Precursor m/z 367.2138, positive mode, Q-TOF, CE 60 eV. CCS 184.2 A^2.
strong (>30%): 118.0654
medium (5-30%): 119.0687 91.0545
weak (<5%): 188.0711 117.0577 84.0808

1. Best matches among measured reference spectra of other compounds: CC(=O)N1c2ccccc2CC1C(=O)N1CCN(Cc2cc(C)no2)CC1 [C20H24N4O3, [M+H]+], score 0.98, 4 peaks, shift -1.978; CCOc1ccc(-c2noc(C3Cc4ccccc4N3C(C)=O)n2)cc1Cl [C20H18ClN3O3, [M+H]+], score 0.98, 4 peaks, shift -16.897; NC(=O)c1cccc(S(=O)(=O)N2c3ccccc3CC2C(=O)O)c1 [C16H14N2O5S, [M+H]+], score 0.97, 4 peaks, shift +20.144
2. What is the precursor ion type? [M+H]+
3. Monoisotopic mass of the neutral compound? 366.2056
4. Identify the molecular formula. C21H26N4O2
5. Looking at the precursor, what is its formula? C21H27N4O2+
6. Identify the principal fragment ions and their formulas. 118.0654 C8H8N+, 91.0545 C7H7+
7. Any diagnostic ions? 91.0545 = benzyl/tropylium
8. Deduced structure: CCn1cc(C2CCN(C(=O)C3Cc4ccccc4N3C(C)=O)CC2)cn1
9. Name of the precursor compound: 1-[(2S)-2-[4-(1-ethyl-1H-pyrazol-4-yl)piperidine-1-carbonyl]-2,3-dihydro-1H-indol-1-yl]ethan-1-one
